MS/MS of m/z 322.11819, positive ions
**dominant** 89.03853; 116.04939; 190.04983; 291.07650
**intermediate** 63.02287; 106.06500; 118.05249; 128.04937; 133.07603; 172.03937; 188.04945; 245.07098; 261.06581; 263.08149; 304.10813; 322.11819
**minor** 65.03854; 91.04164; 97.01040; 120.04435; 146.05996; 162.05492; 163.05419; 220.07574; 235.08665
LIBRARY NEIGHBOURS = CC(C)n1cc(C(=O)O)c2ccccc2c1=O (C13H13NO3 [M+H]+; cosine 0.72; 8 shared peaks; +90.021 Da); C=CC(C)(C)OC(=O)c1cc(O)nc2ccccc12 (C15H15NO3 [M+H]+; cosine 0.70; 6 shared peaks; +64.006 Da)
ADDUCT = [M+H]+
FORMULA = C18H15N3O3
PRECURSOR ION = C18H16N3O3+
GROUPS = amide, benzene ring, pyridine
SMILES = CNC(=O)c1cccc(NC(=O)c2cc3ccccc3[nH]c2=O)c1
INSTRUMENT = Orbitrap ID-X, MSn scans merged into one pseudo-MS2
COLLISION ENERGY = stepped or merged NCE 15/20/40/60
